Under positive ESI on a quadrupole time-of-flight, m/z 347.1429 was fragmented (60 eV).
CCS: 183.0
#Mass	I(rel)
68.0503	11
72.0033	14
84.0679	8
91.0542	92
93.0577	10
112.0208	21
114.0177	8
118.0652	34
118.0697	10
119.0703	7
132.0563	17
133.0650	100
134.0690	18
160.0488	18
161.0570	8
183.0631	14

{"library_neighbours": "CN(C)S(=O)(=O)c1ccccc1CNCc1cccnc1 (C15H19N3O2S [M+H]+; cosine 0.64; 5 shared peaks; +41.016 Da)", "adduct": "[M+H]+", "candidate_formulas": "C18H22N2O3S (+1.5 ppm), C10H18N8O6 (+2.0 ppm), C10H26N4O5S2 (+3.4 ppm); 78 CHNOPSFCl formulas within 10 ppm", "formula": "C18H22N2O3S", "fragments": "112.0208 C5H6NS+, 91.0542 C7H7+, 68.0503 C4H6N+", "smiles": "C(=O)(O)C(C)CN(CC)C(=O)c1sc(Cc2ccccc2)nc1C"}
